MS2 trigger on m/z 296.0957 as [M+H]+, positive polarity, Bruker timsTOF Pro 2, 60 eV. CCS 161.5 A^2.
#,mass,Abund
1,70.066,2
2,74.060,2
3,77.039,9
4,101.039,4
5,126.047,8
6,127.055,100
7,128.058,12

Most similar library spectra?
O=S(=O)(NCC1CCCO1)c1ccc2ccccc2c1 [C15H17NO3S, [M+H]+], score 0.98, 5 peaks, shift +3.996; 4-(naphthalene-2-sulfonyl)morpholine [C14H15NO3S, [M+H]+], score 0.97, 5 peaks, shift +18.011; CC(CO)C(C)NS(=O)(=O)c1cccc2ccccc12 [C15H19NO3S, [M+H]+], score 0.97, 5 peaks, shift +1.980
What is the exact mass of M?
295.0878
Possible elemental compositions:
C14H17NO4S (+2.0 ppm), C10H16F2N3O3P (-4.4 ppm), C11H16ClF2N3O2 (-5.0 ppm), C8H18N5O3PS (+5.5 ppm), C14H18ClN3S (-8.7 ppm); 36 CHNOPSFCl formulas within 10 ppm
Formula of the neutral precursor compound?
C14H17NO4S
What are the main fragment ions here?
127.055 C10H7+; 126.047 C10H6+; 77.039 C6H5+
Structure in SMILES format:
c1(S(=O)(=O)N(CCO)CCO)ccc2ccccc2c1
Name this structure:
N,N-bis(2-hydroxyethyl)naphthalene-2-sulfonamide
